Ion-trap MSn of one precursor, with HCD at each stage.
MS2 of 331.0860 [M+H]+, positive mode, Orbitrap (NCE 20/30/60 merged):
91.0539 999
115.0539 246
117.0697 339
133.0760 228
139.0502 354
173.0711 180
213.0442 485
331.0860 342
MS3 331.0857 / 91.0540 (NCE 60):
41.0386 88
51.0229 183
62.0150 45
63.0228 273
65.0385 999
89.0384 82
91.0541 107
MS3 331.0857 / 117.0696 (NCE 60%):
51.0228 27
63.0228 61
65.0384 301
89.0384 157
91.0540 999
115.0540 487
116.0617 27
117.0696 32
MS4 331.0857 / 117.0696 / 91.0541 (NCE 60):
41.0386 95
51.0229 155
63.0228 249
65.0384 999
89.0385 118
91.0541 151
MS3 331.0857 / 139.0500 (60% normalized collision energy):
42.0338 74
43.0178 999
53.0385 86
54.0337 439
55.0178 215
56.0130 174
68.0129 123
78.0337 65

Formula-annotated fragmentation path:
C15H15N4O3S+, minus C8H8N4O3S gives C7H7+
C15H15N4O3S+, minus C9H8N2OS gives C6H7N2O2+
Suggest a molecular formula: C15H14N4O3S. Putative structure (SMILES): Cc1cc(NC(=O)CSc2nnc(Cc3ccccc3)o2)no1.
